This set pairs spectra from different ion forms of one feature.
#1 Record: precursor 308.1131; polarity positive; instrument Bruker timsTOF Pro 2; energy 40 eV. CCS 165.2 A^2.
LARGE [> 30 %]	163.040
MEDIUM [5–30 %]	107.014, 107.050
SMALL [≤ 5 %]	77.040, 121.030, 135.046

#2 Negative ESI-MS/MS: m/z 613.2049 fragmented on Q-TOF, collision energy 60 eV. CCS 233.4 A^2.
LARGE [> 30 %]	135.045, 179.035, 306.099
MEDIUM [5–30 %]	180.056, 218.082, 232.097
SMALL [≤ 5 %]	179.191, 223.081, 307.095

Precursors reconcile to 307.1058 from 308.1131 as [M+H]+, 307.1061 from 613.2049 as [2M-H]-.
- Chemical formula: C15H17NO6
- Note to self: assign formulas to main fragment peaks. from the [M+H]+ precursor, 163.040 C9H7O3+, 135.046 C8H7O2+, 107.050 C7H7O+, 107.014 C6H3O2+
- Tentative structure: O=C(O)CC1CN(C(=O)c2cccc3c2OCCO3)CCO1
- Chemical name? 2-[4-(2,3-dihydro-1,4-benzodioxine-5-carbonyl)morpholin-2-yl]acetic acid
